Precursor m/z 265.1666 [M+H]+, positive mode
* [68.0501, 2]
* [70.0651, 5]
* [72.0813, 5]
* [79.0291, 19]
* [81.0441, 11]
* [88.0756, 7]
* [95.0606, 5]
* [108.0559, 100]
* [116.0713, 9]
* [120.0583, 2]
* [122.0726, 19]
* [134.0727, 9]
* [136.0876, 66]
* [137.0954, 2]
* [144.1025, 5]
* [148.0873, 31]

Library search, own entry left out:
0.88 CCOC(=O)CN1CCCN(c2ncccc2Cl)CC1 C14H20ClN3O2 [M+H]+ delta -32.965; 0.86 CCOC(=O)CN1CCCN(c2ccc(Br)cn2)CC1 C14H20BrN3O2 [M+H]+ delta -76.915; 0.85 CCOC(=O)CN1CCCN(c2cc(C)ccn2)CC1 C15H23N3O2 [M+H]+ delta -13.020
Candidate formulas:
C13H20N4O2 (+2.6 ppm), C11H25N2O3P (-3.6 ppm), C12H25ClN2O2 (-4.3 ppm), C8H21ClN8 (+5.9 ppm), C12H24O6 (+7.7 ppm); 7 CHNOPSFCl formulas within 10 ppm
Assigned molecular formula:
C13H20N4O2
Formula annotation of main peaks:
148.0873 C8H10N3+; 136.0876 C7H10N3+; 108.0559 C5H6N3+
Present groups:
ester, tertiary amine
Compound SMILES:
c1(N2CCCN(CC(=O)OCC)CC2)cnccn1
Which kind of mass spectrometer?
Bruker timsTOF Pro 2
Energy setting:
40 eV
CCS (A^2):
158.7
